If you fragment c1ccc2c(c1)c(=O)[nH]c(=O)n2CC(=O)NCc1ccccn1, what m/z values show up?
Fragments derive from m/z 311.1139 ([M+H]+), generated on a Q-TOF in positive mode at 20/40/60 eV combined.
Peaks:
mz,intensity
77.039,121
92.050,230
104.050,52
105.034,94
109.077,548
132.045,999
175.051,242
203.046,172
293.104,20
311.114,190
